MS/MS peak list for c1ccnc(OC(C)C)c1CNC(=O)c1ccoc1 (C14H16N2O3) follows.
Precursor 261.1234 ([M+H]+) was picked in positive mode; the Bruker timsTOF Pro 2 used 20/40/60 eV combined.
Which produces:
108.0449;100,
150.0923;25,
80.0500;11,
219.0772;6,
202.0499;4,
78.0332;4,
261.1246;3,
95.0132;2
